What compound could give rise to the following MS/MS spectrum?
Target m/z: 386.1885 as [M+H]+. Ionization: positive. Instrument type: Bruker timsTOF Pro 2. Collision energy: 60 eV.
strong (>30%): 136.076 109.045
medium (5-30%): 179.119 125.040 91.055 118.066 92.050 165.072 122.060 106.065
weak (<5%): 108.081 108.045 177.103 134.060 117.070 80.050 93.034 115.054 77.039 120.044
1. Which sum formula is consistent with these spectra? C21H24FN3O3
2. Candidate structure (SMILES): O=C(NC1CCCOc2ccc(F)cc21)N1CCN(c2ccccc2O)CC1
3. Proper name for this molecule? N-(7-fluoro-2,3,4,5-tetrahydro-1-benzoxepin-5-yl)-4-(2-hydroxyphenyl)piperazine-1-carboxamide
